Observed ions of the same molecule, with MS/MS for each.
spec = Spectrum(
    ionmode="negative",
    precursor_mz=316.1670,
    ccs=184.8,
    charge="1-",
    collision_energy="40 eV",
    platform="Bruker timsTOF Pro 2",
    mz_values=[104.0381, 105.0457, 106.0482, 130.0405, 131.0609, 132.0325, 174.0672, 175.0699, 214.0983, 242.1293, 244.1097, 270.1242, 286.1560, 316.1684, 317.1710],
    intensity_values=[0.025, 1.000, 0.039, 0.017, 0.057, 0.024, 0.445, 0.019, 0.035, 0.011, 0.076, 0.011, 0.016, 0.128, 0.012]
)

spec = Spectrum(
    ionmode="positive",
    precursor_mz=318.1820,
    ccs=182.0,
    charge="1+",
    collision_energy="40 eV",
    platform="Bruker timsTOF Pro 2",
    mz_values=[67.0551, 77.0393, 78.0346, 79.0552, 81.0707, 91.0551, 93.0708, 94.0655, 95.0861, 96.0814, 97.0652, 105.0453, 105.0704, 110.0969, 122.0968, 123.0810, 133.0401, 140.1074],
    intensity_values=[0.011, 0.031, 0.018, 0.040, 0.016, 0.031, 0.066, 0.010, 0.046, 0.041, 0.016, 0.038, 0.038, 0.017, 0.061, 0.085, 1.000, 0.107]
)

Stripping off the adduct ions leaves 317.1743 from 316.1670 as [M-H]-; 317.1747 from 318.1820 as [M+H]+.
Q: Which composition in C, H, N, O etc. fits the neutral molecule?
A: C17H23N3O3
Q: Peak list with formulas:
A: from the [M+H]+ precursor, 140.1074 C8H14NO+, 133.0401 C7H5N2O+, 123.0810 C8H11O+, 122.0968 C8H12N+, 93.0708 C7H9+
Q: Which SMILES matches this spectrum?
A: CCOC1CC(NC(=O)c2cc(C#N)[nH]c2C)C12CCOCC2
